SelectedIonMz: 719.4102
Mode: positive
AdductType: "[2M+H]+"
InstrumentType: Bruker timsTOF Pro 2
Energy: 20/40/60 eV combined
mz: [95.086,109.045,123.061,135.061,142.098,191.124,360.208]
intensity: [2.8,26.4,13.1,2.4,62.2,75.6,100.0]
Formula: C20H26FN3O2
Diagnostic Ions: 109.045 = fluorobenzyl
Rdbe: 9
Groups: amide, urea, benzene ring, piperazine, aryl fluoride
Smiles: O=C1NCC2CN(C(=O)C3(Cc4cccc(F)c4)CCCCC3)CCN12
Name: 7-{1-[(3-fluorophenyl)methyl]cyclohexanecarbonyl}-octahydroimidazo[1,5-a]pyrazin-3-one
